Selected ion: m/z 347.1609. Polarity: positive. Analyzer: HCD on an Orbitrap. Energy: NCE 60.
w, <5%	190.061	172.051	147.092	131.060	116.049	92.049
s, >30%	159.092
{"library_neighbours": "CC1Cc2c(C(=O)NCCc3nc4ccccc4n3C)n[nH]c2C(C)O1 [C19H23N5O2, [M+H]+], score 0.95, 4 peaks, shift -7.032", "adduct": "[M+H]+", "neutral_mass": "346.1542", "candidate_formulas": "C19H18N6O (-1.7 ppm), C16H27FN2OS2 (-3.6 ppm), C9H27N6O4PS (-4.6 ppm); 33 CHNOPSFCl formulas within 5 ppm", "formula": "C19H18N6O", "fragments": "159.092 C10H11N2+", "smiles": "C(Cc1nc2ccccc2n1C)NC(=O)c1cc(-c2ccccn2)n[nH]1"}
